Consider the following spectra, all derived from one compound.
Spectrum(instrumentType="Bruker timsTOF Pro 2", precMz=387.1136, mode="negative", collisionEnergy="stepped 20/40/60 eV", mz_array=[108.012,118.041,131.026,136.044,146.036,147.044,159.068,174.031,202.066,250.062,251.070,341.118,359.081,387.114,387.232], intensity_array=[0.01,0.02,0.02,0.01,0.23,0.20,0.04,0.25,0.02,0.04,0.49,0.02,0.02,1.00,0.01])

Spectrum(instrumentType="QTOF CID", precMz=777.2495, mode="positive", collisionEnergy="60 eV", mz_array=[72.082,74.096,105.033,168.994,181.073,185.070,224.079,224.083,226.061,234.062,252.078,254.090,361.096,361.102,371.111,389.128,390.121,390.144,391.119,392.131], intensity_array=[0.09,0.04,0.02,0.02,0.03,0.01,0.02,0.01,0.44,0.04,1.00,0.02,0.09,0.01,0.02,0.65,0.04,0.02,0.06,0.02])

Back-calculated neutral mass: 388.1209 from 387.1136 as [M-H]-, 388.1211 from 777.2495 as [2M+H]+.
Best-fit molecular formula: C18H20N4O4S. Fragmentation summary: from the [2M+H]+ precursor, 389.128 C18H21N4O4S+, 361.096 C16H17N4O4S+, 252.078 C14H10N3O2+, 74.096 C4H12N+, 72.082 C4H10N+. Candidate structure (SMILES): CCN(CC)S(=O)(=O)c1cccc(C(=O)Nc2ccc3[nH]c(=O)[nH]c3c2)c1.
